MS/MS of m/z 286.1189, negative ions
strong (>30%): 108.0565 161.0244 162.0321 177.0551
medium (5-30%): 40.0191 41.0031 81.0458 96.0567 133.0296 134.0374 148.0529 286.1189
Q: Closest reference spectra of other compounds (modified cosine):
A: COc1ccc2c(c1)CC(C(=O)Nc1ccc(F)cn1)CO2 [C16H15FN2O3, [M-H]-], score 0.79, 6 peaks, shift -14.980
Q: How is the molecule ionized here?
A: [M-H]-
Q: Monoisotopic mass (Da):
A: 287.1270
Q: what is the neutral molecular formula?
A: C15H17N3O3
Q: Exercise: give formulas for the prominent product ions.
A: 177.0551 C10H9O3-; 108.0565 C5H6N3-; 41.0031 C2HO-
Q: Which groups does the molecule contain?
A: amide; methoxy; benzene ring; pyrazole
Q: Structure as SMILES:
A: COc1ccc2c(c1)CC(C(=O)Nc1cc(C)[nH]n1)CO2
Q: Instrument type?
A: Orbitrap ID-X, MSn scans merged into one pseudo-MS2
Q: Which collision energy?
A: stepped or merged NCE 20/30/40/60
